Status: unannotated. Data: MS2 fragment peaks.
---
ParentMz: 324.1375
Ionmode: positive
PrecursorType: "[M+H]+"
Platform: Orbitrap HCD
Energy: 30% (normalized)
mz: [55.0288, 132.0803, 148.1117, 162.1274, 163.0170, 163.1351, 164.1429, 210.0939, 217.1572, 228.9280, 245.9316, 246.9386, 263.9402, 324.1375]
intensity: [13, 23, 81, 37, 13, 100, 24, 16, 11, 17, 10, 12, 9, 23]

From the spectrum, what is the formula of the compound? C15H21N3O3S. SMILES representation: Cc1onc(N)c1S(=O)(=O)N(C)c1ccc(C(C)(C)C)cc1.
